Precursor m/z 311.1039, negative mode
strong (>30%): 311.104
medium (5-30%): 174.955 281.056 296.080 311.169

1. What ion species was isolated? [M-H]-
2. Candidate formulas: C17H16N2O4 (+0.5 ppm), C10H16N8O2S (-1.7 ppm), C12H19F3N2O2S (-2.4 ppm), C11H22Cl2N4O2 (-2.6 ppm), C13H23F2O2PS (-4.1 ppm); 25 CHNOPSFCl formulas within 5 ppm
3. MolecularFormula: C17H16N2O4
4. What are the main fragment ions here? 296.080 C16H12N2O4-; 281.056 C15H9N2O4-
5. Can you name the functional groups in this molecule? amide, methoxy, benzene ring
6. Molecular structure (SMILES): c1c(NC(C)=O)ccc2nc(-c3ccc(OC)c(OC)c3)oc12
7. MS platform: Orbitrap ID-X
8. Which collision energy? NCE 20
